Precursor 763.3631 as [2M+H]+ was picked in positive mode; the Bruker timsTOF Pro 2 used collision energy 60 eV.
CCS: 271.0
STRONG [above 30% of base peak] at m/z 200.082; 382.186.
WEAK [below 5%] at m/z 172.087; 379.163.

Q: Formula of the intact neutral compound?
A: C18H22F3N5O
Q: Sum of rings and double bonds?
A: 9
Q: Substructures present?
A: amide; tertiary amine; benzene ring; trifluoromethyl
Q: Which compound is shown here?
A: 1-[4-(5-ethyl-1H-1,2,4-triazol-3-yl)benzoyl]-4-(2,2,2-trifluoroethyl)-1,4-diazepane
Q: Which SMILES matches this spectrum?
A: CCc1nc(-c2ccc(C(=O)N3CCCN(CC(F)(F)F)CC3)cc2)n[nH]1
